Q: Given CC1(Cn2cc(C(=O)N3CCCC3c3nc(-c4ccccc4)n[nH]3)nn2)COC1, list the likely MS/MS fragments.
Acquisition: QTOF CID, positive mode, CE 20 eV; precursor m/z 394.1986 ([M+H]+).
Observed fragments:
154.0869; 3 / 198.1034; 3 <C12H12N3+> / 213.1145; 7 <C12H13N4+> / 215.1300; 13 <C12H15N4+> / 265.1089; 3 / 267.1243; 3 / 282.1358; 4 / 294.1359; 18 / 296.1511; 3 / 336.1824; 4 / 349.1674; 6 / 366.1928; 66 / 394.1991; 100 <C20H24N7O2+>
